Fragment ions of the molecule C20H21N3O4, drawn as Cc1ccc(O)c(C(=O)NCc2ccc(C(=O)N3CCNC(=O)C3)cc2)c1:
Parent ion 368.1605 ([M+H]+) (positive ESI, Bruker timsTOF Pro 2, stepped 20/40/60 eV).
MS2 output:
data <- data.frame(mass = c(368.161, 268.097, 234.125, 217.098, 189.103, 160.077, 135.045, 134.060, 118.042, 107.049, 91.054, 77.039),
  rel = c(113, 50, 81, 253, 70, 57, 1000, 77, 63, 102, 63, 65),
  ion = c("C20H22N3O4+", "C16H14NO3+", "C12H16N3O2+", "C12H13N2O2+", "C11H13N2O+", "C10H10NO+", "C8H7O2+", "C8H8NO+", NA, "C7H7O+", "C7H7+", "C6H5+"))
Collision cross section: 182.4
